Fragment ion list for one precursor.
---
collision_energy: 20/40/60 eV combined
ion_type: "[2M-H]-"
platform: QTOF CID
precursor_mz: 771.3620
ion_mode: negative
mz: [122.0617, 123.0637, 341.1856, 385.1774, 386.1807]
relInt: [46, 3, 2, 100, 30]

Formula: C21H26N2O5
Groups: carboxylic acid; methoxy; tertiary amine; benzene ring
Smiles: c1(CN2CCc3cc(OC)c(OC)cc3C2CC(=O)O)noc2c1CCCC2
